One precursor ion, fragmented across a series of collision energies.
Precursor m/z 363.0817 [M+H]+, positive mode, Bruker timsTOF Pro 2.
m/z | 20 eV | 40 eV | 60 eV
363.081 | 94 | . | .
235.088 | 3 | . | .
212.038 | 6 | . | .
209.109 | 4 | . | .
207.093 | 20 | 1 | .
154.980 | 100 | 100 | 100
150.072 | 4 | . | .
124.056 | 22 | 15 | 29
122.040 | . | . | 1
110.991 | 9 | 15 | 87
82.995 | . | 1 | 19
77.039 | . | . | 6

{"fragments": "207.093 C11H12FN2O+; 154.980 C6H3O3S+; 124.056 C7H7FN+; 82.995 C4H3S+", "formula": "C17H15FN2O4S", "smiles": "CN(C(=O)c1ccc(C(=O)O)s1)C1CCN(c2ccccc2F)C1=O", "name": "5-{[1-(2-fluorophenyl)-2-oxopyrrolidin-3-yl](methyl)carbamoyl}thiophene-2-carboxylic acid"}
